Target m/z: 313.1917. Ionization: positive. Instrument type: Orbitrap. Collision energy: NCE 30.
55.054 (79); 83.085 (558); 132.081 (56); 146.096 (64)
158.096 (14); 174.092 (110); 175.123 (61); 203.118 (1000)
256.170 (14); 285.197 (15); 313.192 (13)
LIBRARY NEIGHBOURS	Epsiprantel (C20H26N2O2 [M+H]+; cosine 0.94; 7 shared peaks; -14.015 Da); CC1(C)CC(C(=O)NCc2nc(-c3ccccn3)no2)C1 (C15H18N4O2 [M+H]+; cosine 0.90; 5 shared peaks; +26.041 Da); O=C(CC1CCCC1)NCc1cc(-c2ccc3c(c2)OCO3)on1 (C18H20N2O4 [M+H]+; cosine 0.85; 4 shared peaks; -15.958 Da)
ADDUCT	[M+H]+
FORMULA	C19H24N2O2
FRAGMENTS	203.118 C12H15N2O+; 174.092 C11H12NO+; 83.085 C6H11+
CLASS	Tetrahydroisoquinolines
SMILES	O=C(C1CCCCC1)N1CC(=O)N2CCc3ccccc3C2C1
NAME	Praziquantel
